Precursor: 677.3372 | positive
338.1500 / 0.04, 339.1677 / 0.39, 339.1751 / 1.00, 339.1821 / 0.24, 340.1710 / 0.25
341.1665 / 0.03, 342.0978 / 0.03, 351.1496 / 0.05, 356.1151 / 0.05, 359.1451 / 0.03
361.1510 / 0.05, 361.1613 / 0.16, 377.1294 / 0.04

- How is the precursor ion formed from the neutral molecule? [2M+H]+
- Neutral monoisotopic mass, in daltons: 338.1664
- Formula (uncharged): C17H26N2O3S
- Instrument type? Bruker timsTOF Pro 2
- CE: 20 eV
